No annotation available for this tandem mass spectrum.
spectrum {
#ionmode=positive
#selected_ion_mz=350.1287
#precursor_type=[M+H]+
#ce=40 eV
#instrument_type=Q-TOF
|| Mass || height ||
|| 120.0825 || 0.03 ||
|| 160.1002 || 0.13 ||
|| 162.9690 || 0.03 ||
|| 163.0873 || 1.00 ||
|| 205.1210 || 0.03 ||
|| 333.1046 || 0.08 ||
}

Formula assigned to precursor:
C15H20N5O3S+
Which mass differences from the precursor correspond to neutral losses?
H3N (ammonia) to 333.1046
Anyone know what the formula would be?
C15H19N5O3S
What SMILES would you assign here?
Cn1nccc1S(=O)(=O)N1CCN(c2ccc(C(N)=O)cc2)CC1
